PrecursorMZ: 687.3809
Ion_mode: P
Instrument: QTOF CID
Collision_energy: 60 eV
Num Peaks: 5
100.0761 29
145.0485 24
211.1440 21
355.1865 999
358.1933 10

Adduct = [2M+Na]+
Formula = C16H24N6O2
Groups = urea; piperidine; imidazole
Smiles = CCN(CC)C(=O)N1CCC(c2nc(-c3nccn3C)no2)CC1
